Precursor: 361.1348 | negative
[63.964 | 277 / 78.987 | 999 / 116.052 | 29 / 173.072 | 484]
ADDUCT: [M+Cl]-
CANDIDATE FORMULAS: C10H27N6O2PS (+0.1 ppm), C16H26N2O3S (-3.1 ppm), C16H24ClFN4 (-6.0 ppm); 40 CHNOPSFCl formulas within 10 ppm
FORMULA: C16H26N2O3S
SMILES: CCc1cccc(NC(=O)CN(CCS(C)(=O)=O)C(C)C)c1
INSTRUMENT: Bruker timsTOF Pro 2
COLLISION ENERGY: 40 eV
CCS: 189.2
